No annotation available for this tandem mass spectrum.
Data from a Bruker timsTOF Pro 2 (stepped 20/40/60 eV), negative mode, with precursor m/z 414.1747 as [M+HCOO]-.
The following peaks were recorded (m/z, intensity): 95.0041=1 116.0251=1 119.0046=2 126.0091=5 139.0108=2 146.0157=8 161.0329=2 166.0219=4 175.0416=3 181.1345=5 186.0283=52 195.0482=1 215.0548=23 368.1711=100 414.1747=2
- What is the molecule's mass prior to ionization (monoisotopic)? 369.1776
- Formula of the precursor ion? C18H23F3N5O3-
- Give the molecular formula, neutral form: C17H22F3N5O
- Annotated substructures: urea; pyridine; trifluoromethyl
- Annotation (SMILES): CCCC1(CNC(=O)NCc2nnc3ccc(C(F)(F)F)cn23)CCC1
- What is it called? 3-[(1-propylcyclobutyl)methyl]-1-{[6-(trifluoromethyl)-[1,2,4]triazolo[4,3-a]pyridin-3-yl]methyl}urea
